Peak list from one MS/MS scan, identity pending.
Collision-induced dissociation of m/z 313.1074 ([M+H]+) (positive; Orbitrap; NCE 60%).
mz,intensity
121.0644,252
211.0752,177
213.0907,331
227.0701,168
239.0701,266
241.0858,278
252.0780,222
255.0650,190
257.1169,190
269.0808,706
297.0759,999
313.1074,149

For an [M+H]+ ion, the uncharged species has mass 313.1074 - 1.0073 = 312.1001 Da.
Accurate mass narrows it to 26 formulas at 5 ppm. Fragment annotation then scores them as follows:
C11H16N6O3S -1.1 ppm, 100%
C18H16O5 +1.1 ppm, 100%
C8H14F2N6O5 +2.4 ppm, 100%
C13H17ClN4O3 +3.9 ppm, 100%
Tied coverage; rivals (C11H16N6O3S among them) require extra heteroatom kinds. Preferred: C18H16O5, +1.1 ppm, RDBE 11.
Given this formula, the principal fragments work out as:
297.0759 C17H13O5+, loss of CH4
269.0808 C16H13O4+, loss of C2H4O
252.0780 C16H12O3+, loss of C2H5O2
241.0858 C15H13O3+, loss of C3H4O2
239.0701 C15H11O3+, loss of C3H6O2 (methyl acetate or propionic acid)
Answer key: 4',6,7-Trimethoxyisoflavone (C18H16O5); SMILES COc1ccc(-c2coc3cc(OC)c(OC)cc3c2=O)cc1
Predicted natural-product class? Shikimates and Phenylpropanoids; Isoflavonoids
Anyone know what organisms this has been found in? Myroxylon peruiferum
